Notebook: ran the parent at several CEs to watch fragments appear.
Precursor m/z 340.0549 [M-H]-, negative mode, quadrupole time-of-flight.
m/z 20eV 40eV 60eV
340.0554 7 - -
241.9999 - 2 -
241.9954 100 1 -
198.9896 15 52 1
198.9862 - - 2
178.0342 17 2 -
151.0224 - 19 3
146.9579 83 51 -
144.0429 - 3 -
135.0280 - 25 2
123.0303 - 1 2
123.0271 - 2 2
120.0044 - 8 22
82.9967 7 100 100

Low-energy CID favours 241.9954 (C9H8NO3S2-), whereas high-energy CID favours 82.9967 (C4H3S-).
1. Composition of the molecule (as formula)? C12H15N5O3S2
2. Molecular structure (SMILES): CC1CC(NC(=O)Nc2cn(C)nn2)c2ccsc2S1(=O)=O
